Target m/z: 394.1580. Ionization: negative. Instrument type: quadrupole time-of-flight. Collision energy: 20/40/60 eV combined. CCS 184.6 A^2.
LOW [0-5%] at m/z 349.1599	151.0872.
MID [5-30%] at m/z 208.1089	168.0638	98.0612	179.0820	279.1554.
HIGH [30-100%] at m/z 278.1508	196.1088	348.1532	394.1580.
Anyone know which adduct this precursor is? [M+HCOO]-
Candidate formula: C15H22F3N3O3
Top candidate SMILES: Cc1noc(C)c1CCCNC(=O)N1CCC(O)(C(F)(F)F)CC1
